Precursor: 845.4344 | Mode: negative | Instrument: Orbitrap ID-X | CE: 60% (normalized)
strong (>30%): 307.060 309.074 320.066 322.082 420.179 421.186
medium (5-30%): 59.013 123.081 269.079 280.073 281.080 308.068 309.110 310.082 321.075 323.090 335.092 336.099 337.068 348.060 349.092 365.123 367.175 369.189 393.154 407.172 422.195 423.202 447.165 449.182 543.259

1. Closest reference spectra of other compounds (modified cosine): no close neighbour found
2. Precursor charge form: [M-H]-
3. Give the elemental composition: C46H62N4O11
4. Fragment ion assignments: 59.013 C2H3O2-
5. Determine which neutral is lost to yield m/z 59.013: C44H58N4O9
6. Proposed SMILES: c12c(c3c(O)c4c(O)c(C)c5c(c14)C(=O)C(C)(OC=CC(OC)C(C)C(OC(C)=O)C(C)C(O)C(C)C(O)C(C)C=CC=C(C)C(=O)N3)O5)=NC1(CCN(CC(C)C)CC1)N=2
7. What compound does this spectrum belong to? rifabutin
